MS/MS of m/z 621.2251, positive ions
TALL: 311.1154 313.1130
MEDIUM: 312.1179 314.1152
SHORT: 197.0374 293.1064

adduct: [2M+H]+
neutral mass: 310.1084
formula: C15H19ClN2O3
precursor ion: C30H39Cl2N4O6+
smiles: c1c(Cl)ccc(OCCC)c1C(=O)NCC1CCC(=O)N1
instrument: Bruker timsTOF Pro 2
collision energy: 20 eV
ccs: 235.9
